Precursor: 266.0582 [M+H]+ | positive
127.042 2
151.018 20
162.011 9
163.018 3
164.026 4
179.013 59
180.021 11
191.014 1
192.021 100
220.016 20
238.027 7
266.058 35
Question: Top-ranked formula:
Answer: C13H12ClNO3
Question: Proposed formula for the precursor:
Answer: C13H13ClNO3+
Question: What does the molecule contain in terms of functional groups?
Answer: ester, benzene ring, pyridine, aryl chloride
Question: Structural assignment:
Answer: c1ccc2c(Cl)ccc(OCC(=O)OCC)c2n1
Question: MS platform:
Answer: Orbitrap ID-X
Question: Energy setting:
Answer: stepped or merged NCE 20/30/60
